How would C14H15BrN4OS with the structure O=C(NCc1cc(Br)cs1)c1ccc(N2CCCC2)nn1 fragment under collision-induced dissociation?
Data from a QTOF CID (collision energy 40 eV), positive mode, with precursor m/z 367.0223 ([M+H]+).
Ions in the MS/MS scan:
- MODERATE: 70.066 [C4H8N+]; 122.072 [C6H8N3+]; 150.104 [C8H12N3+]; 205.110 [C10H13N4O+]; 367.025 [C14H16BrN4OS+]
- MAJOR: 120.082; 148.076; 174.922 [C5H4BrS+]; 176.082 [C9H10N3O+]; 193.109 [C9H13N4O+]
CCS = 186.8
